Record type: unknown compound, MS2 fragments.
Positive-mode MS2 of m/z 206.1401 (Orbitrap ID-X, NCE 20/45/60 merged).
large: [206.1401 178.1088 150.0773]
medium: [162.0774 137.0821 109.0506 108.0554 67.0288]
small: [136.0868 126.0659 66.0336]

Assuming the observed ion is [M+H]+, M is 206.1401 - 1.0073 = 205.1328 Da.
No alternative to C10H15N5 lies within 5 ppm; its error is +0.4 ppm and RDBE is 6.
Assign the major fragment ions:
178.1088 C8H12N5+, loss of ethylene (C2H4)
162.0774 C7H8N5+, loss of C3H8
150.0773 C6H8N5+, loss of C4H8
Portions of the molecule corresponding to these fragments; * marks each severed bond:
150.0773 *N(*)c1cc(C)nc2ncnn12
What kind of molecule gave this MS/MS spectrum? Organoheterocyclic compounds / Triazolopyrimidines
Best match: trapidil (C10H15N5), SMILES CCN(CC)c1cc(C)nc2ncnn12
